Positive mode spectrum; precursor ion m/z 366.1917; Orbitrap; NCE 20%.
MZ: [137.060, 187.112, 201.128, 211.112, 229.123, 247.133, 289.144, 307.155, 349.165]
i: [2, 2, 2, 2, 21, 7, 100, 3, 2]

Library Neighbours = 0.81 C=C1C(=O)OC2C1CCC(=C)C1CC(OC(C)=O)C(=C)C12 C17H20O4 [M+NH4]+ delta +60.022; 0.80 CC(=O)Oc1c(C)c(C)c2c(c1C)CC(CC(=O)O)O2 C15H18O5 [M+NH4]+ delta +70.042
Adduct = [M+NH4]+
Neutral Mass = 348.1573
Formula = C19H24O6
Precursor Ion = C19H28NO6+
Fragments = 307.155 C17H23O5+, 289.144 C17H21O4+, 247.133 C15H19O3+, 229.123 C15H17O2+
Rdbe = 8
Smiles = CC(=O)OC1CCC(C)C2(C)C(OC(C)=O)c3c(C)coc3C(=O)C12
